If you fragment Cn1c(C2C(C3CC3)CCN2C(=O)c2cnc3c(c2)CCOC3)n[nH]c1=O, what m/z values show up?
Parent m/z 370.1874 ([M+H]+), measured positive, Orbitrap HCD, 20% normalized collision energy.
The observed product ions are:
mass/charge|Intensity|Ion
110.0964|4.2|C7H12N+
162.0550|100.0|C9H8NO2+
180.1134|4.1|C9H14N3O+
191.0816|7.1|C10H11N2O2+
192.1133|29.1|C10H14N3O+
209.1401|2.6|C10H17N4O+
261.0984|3.3|
271.1447|4.4|C16H19N2O2+
370.1874|89.2|C19H24N5O3+
